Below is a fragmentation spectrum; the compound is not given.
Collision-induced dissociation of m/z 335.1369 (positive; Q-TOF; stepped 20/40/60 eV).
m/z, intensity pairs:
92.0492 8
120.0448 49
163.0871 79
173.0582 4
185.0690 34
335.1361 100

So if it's [M+Na]+, the molecule itself is 335.1369 - 22.9892 = 312.1477 Da.
Elemental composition C18H20N2O3 (+0.9 ppm, RDBE 10), picked from 37 formulas within 10 ppm.
My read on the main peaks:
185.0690 C9H10N2NaO+, loss of C9H10O2
163.0871 C9H11N2O+, loss of C9H9NaO2
120.0448 C7H6NO+, loss of C11H14NNaO2
92.0492 C6H6N+, loss of C12H14NNaO3
Annotation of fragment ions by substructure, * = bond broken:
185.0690 *CCNC(=O)c1ccc(N*)cc1
163.0871 *CCNC(=O)c1ccc(N*)cc1
92.0492 *Nc1ccc(*)cc1
The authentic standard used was N-{4-[(2-hydroxyethyl)carbamoyl]phenyl}-2,5-dimethylbenzamide, C18H20N2O3, SMILES Cc1ccc(C)c(C(=O)Nc2ccc(C(=O)NCCO)cc2)c1.
